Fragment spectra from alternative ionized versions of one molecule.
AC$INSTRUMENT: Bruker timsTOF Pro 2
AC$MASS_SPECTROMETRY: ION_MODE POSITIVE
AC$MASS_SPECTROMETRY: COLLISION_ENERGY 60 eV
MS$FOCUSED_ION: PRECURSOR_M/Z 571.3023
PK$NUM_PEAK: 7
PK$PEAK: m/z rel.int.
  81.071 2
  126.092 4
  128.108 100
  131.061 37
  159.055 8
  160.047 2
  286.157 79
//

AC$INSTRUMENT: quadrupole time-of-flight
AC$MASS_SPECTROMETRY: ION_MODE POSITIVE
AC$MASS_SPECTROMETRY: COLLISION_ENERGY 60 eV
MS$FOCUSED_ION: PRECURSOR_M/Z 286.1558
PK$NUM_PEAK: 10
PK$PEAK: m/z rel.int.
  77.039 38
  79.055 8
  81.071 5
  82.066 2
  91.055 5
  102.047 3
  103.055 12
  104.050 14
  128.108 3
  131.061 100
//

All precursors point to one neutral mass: 285.1475 from 571.3023 as [2M+H]+, 285.1485 from 286.1558 as [M+H]+.
Q: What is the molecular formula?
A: C16H19N3O2
Q: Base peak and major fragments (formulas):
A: from the [2M+H]+ precursor, 286.157 C16H20N3O2+, 159.055 C9H7N2O+, 131.061 C8H7N2+, 128.108 C7H14NO+, 126.092 C7H12NO+
Q: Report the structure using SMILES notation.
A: O=C(Cc1ccc2cn[nH]c2c1)N1CCC2(CCOC2)C1
